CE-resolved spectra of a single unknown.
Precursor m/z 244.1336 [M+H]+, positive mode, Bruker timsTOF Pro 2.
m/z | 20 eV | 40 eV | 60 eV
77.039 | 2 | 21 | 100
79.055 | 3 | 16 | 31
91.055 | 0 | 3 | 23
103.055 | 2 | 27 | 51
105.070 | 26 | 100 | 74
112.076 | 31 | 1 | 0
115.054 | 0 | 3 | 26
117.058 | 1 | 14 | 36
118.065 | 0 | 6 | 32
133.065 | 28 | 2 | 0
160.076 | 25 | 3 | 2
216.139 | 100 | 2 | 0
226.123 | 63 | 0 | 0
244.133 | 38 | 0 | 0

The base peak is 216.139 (C14H18NO+) when the collision energy is low and 77.039 (C6H5+) when it is high.
Peak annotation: 226.123 C15H16NO+; 216.139 C14H18NO+; 160.076 C10H10NO+; 133.065 C9H9O+; 118.065 C8H8N+; 117.058 C8H7N+; 115.054 C9H7+; 112.076 C6H10NO+
Molecular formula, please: C15H17NO2
SMILES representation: O=C(C1Cc2ccccc21)N1CC(O)C2(CC2)C1
